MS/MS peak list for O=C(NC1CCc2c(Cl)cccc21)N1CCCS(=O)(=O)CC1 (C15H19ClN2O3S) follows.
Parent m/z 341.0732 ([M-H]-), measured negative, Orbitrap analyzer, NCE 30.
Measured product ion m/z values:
**Large [over 30%]** 148.044 / 63.962
**Medium [5 to 30%]** 64.970
